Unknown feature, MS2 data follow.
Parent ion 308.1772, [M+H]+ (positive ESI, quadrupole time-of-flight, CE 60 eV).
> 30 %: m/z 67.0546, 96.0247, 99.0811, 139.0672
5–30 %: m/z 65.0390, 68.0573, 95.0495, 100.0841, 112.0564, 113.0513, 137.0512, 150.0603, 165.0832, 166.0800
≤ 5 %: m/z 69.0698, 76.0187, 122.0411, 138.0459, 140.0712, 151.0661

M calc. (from [M+H]+): 308.1772 - 1.0073 = 307.1699 Da
Mass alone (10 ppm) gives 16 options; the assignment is C16H22FN3O2, error +1.0 ppm, RDBE 7.
Peak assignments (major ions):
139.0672 C7H8FN2+, loss of C9H15NO2
137.0512 C7H6FN2+, loss of C9H17NO2
99.0811 C6H11O+, loss of C10H12FN3O
96.0247 C5H3FN+, loss of C11H20N2O2
95.0495 C6H7O+, loss of C10H16FN3O
67.0546 C5H7+, loss of C11H16FN3O2
65.0390 C5H5+, loss of C11H18FN3O2
Observed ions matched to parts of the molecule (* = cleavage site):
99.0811 *C1(OC)CCCC1
96.0247 *c1ccc(F)cn1
95.0495 *C(=O)C1(*)CCCC1
67.0546 *C1(*)CCCC1
On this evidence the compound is 1-(5-fluoropyridin-2-yl)-4-(1-methoxycyclopentanecarbonyl)piperazine (C16H22FN3O2), SMILES COC1(C(=O)N2CCN(c3ccc(F)cn3)CC2)CCCC1.
